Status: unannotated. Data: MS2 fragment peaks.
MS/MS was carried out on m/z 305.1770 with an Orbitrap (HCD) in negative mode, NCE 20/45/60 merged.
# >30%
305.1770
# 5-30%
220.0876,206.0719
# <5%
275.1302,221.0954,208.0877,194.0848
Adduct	[M-H]-
Neutral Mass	306.1844
Precursor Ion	C19H21N4-
Fragments	275.1302 C17H15N4-, 221.0954 C14H11N3-, 220.0876 C14H10N3-, 206.0719 C13H8N3-
Formula	C19H22N4
Rdbe	11
Groups	nitrile, benzene ring, pyridine, imidazole
Smiles	CCCc1cc(NC(C)CC)n2c(nc3ccccc32)c1C#N
